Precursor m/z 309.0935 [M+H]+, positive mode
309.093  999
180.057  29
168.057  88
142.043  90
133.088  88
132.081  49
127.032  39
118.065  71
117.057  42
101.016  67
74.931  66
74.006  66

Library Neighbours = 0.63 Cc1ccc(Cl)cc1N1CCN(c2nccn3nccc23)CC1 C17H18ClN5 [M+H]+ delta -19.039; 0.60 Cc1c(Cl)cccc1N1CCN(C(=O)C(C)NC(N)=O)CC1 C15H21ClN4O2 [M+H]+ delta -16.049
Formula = C14H17ClN4S
Smiles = Cc1nsc(N2CCN(c3cc(Cl)ccc3C)CC2)n1
Instrument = Orbitrap ID-X, MSn scans merged into one pseudo-MS2
Collision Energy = merged NCE 15/20/40/45/60
